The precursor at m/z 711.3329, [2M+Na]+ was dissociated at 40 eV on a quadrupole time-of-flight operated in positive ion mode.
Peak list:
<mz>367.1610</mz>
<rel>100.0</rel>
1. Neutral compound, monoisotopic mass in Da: 344.1712
2. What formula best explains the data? C17H23F3N2O2
